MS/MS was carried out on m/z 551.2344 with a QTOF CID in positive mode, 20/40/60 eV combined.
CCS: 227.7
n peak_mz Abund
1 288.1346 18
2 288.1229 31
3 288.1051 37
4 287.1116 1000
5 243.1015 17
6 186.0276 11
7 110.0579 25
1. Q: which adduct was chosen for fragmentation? [2M+Na]+
2. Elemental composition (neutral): C12H16N4O3
3. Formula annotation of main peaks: 287.1116 C12H16N4NaO3+
4. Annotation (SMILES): c1cc(NC(=O)NC2(C)CCOC2)cnc1C(N)=O
